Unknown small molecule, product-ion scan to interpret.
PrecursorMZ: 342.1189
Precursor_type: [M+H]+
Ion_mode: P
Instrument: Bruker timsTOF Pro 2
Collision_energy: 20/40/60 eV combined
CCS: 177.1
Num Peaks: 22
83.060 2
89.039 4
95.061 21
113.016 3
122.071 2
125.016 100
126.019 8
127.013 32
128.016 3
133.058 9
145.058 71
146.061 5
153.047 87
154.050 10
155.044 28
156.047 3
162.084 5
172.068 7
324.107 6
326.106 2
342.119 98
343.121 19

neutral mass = 341.1106
precursor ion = C16H19ClF2N3O+
fragments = 324.107 C16H17ClF2N3+; 172.068 C7H8F2N3+; 162.084 C6H10F2N3+; 153.047 C9H10Cl+; 145.058 C6H7F2N2+; 133.058 C5H7F2N2+; 95.061 C5H7N2+
neutral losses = H2O (water) to 324.107
formula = C16H18ClF2N3O
rdbe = 8
groups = amide; benzene ring; imidazole; aryl chloride
smiles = Clc1cccc(C(C)(C)C(=O)NCCc2nccn2C(F)F)c1
